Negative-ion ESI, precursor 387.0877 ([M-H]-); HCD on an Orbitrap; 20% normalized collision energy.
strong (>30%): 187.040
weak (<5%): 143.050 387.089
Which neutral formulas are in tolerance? C23H16O6 (+0.7 ppm), C24H12N4O2 (-2.7 ppm), C17H12N10S (-4.5 ppm), C16H13FN6O5 (+4.7 ppm); 92 CHNOPSFCl formulas within 5 ppm
Formula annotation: C23H16O6
Ion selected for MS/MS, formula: C23H15O6-
Identify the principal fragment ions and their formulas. 187.040 C11H7O3-
Class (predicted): Benzenoids > Naphthalenes > Naphthalenecarboxylic acids and derivatives
Which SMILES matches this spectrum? O=C(O)c1cc2ccccc2c(Cc2c(O)c(C(=O)O)cc3ccccc23)c1O
Name: Pamoic acid
